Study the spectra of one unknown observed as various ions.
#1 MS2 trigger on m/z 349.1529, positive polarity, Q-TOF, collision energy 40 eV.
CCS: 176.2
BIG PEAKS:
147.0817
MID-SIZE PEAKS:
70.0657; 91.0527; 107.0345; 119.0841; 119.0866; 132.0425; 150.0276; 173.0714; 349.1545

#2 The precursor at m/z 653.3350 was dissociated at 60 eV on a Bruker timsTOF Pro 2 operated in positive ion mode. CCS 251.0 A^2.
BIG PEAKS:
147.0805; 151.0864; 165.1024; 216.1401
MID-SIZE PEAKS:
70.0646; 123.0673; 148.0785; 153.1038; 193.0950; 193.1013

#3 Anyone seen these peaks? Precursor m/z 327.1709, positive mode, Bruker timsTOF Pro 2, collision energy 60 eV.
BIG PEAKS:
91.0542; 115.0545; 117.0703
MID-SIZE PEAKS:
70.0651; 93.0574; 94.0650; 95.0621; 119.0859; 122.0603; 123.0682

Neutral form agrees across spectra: 326.1637 from 349.1529 as [M+Na]+; 326.1639 from 653.3350 as [2M+H]+; 326.1636 from 327.1709 as [M+H]+.
What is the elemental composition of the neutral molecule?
C19H22N2O3
MS2 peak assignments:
from the [M+Na]+ precursor, 173.0714 C10H9N2O+; 147.0817 C10H11O+; 132.0425 C6H7NNaO+; 119.0866 C9H11+; 70.0657 C4H8N+
Enter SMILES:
Cc1cc(C2CCCN2C(=O)COc2ccc3c(c2)CCC3)no1
